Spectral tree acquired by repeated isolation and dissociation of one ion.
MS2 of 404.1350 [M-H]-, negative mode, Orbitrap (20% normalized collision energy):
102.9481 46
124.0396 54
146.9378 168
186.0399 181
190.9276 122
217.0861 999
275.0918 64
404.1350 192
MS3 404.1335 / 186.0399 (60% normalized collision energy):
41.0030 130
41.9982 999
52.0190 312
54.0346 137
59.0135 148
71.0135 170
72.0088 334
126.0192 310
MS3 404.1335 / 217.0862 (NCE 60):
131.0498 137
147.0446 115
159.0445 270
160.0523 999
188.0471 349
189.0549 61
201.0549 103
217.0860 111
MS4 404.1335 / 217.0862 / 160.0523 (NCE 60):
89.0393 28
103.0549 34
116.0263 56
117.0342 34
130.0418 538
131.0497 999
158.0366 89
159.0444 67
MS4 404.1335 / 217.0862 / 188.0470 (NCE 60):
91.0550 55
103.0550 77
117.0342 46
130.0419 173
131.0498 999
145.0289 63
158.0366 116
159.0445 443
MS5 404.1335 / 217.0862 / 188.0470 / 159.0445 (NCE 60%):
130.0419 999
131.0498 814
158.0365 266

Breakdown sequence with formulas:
C20H22NO8-, minus C13H14O3 gives C7H8NO5-
C20H22NO8-, minus C7H9NO5 gives C13H13O3-, minus C3H5O gives C10H8O2-
C20H22NO8-, minus C7H9NO5 gives C13H13O3-, minus C2H5 gives C11H8O3-, minus CHO gives C10H7O2-
What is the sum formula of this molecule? C20H23NO8. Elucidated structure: CCCc1cc(=O)oc2c(C)c(OCC(=O)NC(CCC(=O)O)C(=O)O)ccc12. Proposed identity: EiM07-16914.
